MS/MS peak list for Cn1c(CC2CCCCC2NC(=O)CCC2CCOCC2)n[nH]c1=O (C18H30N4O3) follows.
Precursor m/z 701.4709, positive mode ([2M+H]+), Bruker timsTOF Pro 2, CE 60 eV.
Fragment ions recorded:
194.1312 100
351.2371 99 C18H31N4O3+
211.1548 14 C10H19N4O+
195.1272 14
Collision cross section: 264.6
